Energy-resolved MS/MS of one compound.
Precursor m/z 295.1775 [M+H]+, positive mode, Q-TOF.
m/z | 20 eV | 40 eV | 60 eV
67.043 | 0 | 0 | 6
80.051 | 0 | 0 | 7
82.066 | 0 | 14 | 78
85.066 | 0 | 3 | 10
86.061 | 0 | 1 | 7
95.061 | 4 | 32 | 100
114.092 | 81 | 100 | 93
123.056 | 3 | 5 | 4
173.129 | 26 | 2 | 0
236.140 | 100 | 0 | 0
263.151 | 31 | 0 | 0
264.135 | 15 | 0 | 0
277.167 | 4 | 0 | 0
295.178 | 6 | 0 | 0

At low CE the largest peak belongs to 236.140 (C12H18N3O2+); by high CE, 95.061 (C5H7N2+) is largest.
Formula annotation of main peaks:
264.135 C13H18N3O3+, 263.151 C13H19N4O2+, 236.140 C12H18N3O2+, 173.129 C8H17N2O2+, 114.092 C6H12NO+, 95.061 C5H7N2+, 82.066 C5H8N+
What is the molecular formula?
C14H22N4O3
What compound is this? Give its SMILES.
CNC(=O)C1(COC)CCCN1C(=O)Cc1cc(C)[nH]n1
Q: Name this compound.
2-(methoxymethyl)-N-methyl-1-[2-(5-methyl-1H-pyrazol-3-yl)acetyl]pyrrolidine-2-carboxamide
